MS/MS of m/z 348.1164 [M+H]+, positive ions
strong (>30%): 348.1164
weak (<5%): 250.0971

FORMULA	C20H17N3OS
SMILES	Cc1ccc2nc(-c3ccc(NC(=O)Cc4cccs4)cc3)[nH]c2c1
NAME	N-[4-(5-methyl-1H-benzimidazol-2-yl)phenyl]-2-(2-thienyl)acetamide
INSTRUMENT	Orbitrap ID-X
COLLISION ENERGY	NCE 20
